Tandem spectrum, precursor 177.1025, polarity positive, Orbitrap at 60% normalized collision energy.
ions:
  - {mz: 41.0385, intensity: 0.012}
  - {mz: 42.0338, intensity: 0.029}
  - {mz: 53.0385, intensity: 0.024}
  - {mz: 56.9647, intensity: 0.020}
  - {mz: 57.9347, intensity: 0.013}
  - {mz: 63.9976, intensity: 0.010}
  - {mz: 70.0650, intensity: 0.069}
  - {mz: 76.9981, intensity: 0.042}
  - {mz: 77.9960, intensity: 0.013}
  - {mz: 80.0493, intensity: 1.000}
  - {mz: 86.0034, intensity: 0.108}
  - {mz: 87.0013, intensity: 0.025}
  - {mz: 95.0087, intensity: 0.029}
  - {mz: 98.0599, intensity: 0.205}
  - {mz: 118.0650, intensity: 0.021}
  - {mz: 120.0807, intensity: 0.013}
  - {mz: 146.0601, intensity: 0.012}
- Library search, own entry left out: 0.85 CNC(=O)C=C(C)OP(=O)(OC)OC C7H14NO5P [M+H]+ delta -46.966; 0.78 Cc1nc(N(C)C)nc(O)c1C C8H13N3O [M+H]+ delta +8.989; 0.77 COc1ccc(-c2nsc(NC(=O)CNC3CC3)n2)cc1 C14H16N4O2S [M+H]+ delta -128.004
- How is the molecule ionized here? [M+H]+
- Best-fit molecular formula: C10H12N2O
- List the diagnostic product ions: 70.0650 = pyrrolinium (proline/pyrrolidine immonium)
- What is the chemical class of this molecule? Pyrrolidinylpyridines
- Name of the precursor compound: cotinine
- Write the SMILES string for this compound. CN1C(=O)CCC1c1cccnc1
